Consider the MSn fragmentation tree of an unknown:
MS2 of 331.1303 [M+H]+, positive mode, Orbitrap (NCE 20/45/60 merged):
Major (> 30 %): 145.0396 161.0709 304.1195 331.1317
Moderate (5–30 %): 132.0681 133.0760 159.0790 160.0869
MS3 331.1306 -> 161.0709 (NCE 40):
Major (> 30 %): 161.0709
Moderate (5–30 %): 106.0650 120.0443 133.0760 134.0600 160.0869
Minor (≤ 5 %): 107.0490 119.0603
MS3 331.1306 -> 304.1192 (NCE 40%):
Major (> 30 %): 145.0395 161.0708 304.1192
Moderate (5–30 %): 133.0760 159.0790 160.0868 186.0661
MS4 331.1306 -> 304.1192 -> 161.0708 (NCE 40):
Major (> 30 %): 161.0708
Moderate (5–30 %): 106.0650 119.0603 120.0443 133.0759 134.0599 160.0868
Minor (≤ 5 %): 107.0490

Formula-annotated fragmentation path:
C18H15N6O+ -(CHN)-> C17H14N5O+
Formula	C18H14N6O
Smiles	c1cc(-n2ccnc2)ccc1NC(=O)c1ccc(-n2cnnc2)cc1
